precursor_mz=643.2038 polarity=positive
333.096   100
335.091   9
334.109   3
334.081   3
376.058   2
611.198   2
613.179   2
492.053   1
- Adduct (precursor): [2M+Na]+
- Chemical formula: C11H17F3N4OS
- Composition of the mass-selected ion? C22H34F6N8NaO2S2+
- Instrument: Bruker timsTOF Pro 2
- CE: stepped 20/40/60 eV
